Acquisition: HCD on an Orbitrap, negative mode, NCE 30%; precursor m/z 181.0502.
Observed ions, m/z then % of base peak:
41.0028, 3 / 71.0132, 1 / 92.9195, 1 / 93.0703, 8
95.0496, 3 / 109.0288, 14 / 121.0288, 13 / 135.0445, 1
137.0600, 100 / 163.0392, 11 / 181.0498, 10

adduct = [M-H]-
precursor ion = C9H9O4-
formula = C9H10O4
groups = carboxylic acid, phenol, benzene ring
smiles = O=C(O)CCc1ccc(O)cc1O
